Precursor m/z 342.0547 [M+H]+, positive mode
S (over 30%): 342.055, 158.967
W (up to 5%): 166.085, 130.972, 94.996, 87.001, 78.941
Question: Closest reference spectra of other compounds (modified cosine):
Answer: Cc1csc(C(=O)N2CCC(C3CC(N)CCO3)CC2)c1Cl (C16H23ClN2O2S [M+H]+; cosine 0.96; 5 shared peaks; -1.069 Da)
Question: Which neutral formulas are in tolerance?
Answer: C8H11Cl2F2N9 (-2.4 ppm), C13H15ClF3NO2S (+3.0 ppm), C8H16Cl2F3N5S (+5.5 ppm), C10H13ClF5NO4 (+6.1 ppm), C9H13F5NO5P (+6.7 ppm); 100 CHNOPSFCl formulas within 10 ppm
Question: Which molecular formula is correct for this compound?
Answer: C13H15ClF3NO2S
Question: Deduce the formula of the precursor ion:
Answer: C13H16ClF3NO2S+
Question: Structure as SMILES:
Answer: Cc1csc(C(=O)N2CCCC(O)(C(F)(F)F)CC2)c1Cl
Question: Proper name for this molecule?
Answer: 1-(3-chloro-4-methylthiophene-2-carbonyl)-4-(trifluoromethyl)azepan-4-ol
Question: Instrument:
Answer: Bruker timsTOF Pro 2
Question: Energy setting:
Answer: 20/40/60 eV combined
Question: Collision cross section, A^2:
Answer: 165.6
